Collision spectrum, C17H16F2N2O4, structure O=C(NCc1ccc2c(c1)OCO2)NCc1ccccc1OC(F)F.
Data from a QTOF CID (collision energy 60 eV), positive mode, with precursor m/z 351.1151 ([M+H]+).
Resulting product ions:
abundant:
77.039,135.045
less abundant:
79.054,105.034,107.050
low abundance:
109.045
Collision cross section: 174.5
